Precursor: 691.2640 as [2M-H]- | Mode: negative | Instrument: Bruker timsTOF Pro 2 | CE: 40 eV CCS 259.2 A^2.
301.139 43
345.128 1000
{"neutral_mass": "346.1351", "formula": "C18H22N2O3S", "fragments": "345.128 C18H21N2O3S-, 301.139 C17H21N2OS-", "rdbe": "9", "groups": "carboxylic acid; amide; benzene ring; thiazole", "smiles": "CC(C)(C)c1nc(CNC(=O)CCc2ccc(C(=O)O)cc2)cs1"}
